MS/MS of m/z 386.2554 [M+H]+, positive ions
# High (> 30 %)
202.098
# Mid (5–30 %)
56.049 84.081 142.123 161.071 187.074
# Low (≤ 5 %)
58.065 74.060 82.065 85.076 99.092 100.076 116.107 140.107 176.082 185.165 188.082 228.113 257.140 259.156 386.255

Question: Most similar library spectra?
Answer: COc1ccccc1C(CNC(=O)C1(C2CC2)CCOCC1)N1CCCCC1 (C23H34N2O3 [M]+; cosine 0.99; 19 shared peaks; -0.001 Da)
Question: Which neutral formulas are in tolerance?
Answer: C21H31N5O2 (+0.9 ppm), C21H39NOS2 (+2.1 ppm), C20H35NO6 (+4.4 ppm); 16 CHNOPSFCl formulas within 5 ppm
Question: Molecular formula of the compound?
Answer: C21H31N5O2
Question: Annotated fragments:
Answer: 202.098 C11H12N3O+; 187.074 C10H9N3O+; 142.123 C8H16NO+
Question: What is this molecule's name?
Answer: 5-methoxy-4-(4-{[4-(propan-2-yl)morpholin-2-yl]methyl}piperazin-1-yl)quinazoline
Question: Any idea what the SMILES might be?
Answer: COc1cccc2ncnc(N3CCN(CC4CN(C(C)C)CCO4)CC3)c12
Question: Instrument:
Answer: Orbitrap ID-X
Question: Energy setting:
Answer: NCE 45
